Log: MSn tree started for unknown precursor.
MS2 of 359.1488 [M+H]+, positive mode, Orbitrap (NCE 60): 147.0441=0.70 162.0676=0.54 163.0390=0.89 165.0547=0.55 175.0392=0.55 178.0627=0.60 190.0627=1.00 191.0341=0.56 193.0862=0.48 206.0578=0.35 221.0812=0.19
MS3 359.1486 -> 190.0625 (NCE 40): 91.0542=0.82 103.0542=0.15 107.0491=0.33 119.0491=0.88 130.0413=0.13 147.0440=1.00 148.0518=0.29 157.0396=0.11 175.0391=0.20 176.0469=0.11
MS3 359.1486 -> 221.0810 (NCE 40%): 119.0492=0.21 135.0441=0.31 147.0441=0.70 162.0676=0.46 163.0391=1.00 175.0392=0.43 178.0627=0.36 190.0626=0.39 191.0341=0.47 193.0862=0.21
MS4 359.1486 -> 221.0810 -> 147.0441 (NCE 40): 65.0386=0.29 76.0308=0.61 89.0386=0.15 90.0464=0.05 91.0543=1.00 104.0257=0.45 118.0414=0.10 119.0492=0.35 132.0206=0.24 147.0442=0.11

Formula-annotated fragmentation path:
C20H23O6+ -(C9H13O3)-> C11H10O3+
C20H23O6+ -(C8H10O2)-> C12H13O4+ -(C3H6O2)-> C9H7O2+
1. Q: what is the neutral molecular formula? C20H22O6
2. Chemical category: Phenylpropanoids and polyketides > Linear 1,3-diarylpropanoids > Chalcones and dihydrochalcones
3. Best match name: MD2-IN-1
4. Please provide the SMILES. c1c(C=CC(=O)c2ccc(OC)c(OC)c2)cc(OC)c(OC)c1OC
